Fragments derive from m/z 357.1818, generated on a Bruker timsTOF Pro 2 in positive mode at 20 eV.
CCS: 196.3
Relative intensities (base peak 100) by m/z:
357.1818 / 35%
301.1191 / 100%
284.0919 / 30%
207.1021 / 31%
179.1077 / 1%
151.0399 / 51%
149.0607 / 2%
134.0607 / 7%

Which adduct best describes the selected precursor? [M+H]+. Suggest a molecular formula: C20H24N2O4. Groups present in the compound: amide; methoxy; benzene ring. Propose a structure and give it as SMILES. COc1ccc(C(=O)NCc2ccc(C(N)=O)cc2)c(OCC(C)C)c1. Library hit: N-[(4-carbamoylphenyl)methyl]-4-methoxy-2-(2-methylpropoxy)benzamide.
